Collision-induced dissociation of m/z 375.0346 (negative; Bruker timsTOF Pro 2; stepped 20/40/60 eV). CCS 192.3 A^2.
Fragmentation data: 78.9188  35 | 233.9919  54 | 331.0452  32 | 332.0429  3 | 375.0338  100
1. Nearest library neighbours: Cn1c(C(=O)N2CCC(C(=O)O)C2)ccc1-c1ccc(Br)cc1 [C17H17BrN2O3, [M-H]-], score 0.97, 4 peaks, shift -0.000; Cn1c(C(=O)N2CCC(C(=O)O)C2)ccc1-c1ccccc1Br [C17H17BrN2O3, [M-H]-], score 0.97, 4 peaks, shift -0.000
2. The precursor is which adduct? [M-H]-
3. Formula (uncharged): C17H17BrN2O3
4. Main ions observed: 331.0452 C16H16BrN2O-; 233.9919 C11H9BrN-; 78.9188 Br-
5. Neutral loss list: CO2 (carbon dioxide) to 331.0452
6. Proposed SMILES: Cn1c(C(=O)N2CCC(C(=O)O)C2)ccc1-c1cccc(Br)c1
